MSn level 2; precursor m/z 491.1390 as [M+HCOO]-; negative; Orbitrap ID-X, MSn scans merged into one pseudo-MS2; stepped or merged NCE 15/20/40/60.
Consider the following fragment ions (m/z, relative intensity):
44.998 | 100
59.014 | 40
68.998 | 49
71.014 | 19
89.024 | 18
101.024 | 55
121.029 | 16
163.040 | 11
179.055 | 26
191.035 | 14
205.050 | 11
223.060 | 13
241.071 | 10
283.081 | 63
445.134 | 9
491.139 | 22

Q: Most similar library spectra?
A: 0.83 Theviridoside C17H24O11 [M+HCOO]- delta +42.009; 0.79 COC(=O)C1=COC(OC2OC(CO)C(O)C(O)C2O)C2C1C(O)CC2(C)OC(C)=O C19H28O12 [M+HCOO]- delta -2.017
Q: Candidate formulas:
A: C14H20F2N10O3S (-0.1 ppm), C19H25F2N2O6P (-2.3 ppm), C19H26O12 (-3.7 ppm); 134 CHNOPSFCl formulas within 5 ppm
Q: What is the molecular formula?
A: C19H26O12
Q: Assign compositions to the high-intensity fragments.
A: 283.081 C13H15O7-, 179.055 C6H11O6-, 101.024 C4H5O3-, 89.024 C3H5O3-, 71.014 C3H3O2-, 68.998 C3HO2-, 59.014 C2H3O2-, 44.998 CHO2-
Q: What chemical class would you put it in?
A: Terpene glycosides
Q: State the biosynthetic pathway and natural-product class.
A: Terpenoids; Monoterpenoids; Iridoids monoterpenoids
Q: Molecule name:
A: Daphylloside
Q: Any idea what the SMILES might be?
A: COC(=O)C1=COC(OC2OC(CO)C(O)C(O)C2O)C2C(COC(C)=O)=CC(O)C12
Q: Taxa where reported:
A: Galium mollugo, Oldenlandia herbacea, Galium macedonicum, Galium album and others
